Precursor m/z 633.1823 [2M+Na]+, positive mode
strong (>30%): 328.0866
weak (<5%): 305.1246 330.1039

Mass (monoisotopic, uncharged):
305.0976
Molecular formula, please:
C15H13F2N3O2
MS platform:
Bruker timsTOF Pro 2
Collision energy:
20 eV
CCS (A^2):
236.7
